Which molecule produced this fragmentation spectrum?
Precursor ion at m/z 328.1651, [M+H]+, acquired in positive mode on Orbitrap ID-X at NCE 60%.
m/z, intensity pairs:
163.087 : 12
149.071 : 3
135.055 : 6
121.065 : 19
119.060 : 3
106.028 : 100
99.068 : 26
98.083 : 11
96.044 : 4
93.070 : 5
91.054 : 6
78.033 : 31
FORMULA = C18H21N3O3
SMILES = Cc1ccc(OCC(=O)NCCCNC(=O)c2cccnc2)cc1
